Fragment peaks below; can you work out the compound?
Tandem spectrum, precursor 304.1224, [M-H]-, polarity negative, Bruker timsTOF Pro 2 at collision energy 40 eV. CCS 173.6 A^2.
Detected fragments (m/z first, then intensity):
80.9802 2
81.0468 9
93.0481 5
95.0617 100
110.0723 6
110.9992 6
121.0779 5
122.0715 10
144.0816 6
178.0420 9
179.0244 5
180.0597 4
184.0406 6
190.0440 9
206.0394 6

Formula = C16H20ClN3O
Name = [(3S,4R)-4-(4-chlorophenyl)-1-[(4-methyl-1H-pyrazol-3-yl)methyl]pyrrolidin-3-yl]methanol
Smiles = Cc1c[nH]nc1CN1CC(CO)C(c2ccc(Cl)cc2)C1
